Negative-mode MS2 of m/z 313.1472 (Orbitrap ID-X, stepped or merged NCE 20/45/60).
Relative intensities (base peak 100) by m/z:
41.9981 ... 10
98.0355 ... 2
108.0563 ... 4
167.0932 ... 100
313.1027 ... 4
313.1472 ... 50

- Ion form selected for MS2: [M-H]-
- Exact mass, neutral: 314.1554
- Give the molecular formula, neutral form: C14H20F2N4O2
- Top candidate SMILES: O=C(C1CCC(F)(F)CC1)N1CCCC(c2nc(=O)[nH][nH]2)C1
